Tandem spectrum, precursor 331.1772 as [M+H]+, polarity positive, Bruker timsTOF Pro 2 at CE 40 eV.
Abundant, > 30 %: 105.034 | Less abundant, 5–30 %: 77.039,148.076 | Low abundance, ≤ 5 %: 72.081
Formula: C17H22N4O3
Smiles: Cc1noc(C(NC(=O)C(C)NC(=O)c2ccccc2)C(C)C)n1
